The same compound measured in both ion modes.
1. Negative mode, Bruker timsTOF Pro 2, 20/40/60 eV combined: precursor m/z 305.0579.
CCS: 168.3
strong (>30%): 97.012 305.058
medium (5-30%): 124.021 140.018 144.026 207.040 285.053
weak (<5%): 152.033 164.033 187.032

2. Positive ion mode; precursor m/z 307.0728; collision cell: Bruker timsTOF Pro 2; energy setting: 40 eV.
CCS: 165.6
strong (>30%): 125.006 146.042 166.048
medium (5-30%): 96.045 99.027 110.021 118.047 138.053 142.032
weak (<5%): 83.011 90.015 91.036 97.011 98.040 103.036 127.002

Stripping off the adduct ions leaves 306.0652 from 305.0579 as [M-H]-; 306.0655 from 307.0728 as [M+H]+.
Question: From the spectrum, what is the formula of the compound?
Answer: C12H13F3N2O2S
Question: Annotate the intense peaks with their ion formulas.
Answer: from the [M-H]- precursor, 285.053 C12H11F2N2O2S-; 164.033 C6H5F3NO-; 144.026 C6H4F2NO-; 140.018 C6H6NOS-; 124.021 C6H3FNO-
Question: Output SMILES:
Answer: Cc1ccc(C(=O)NC2CC(=O)N(CC(F)(F)F)C2)s1
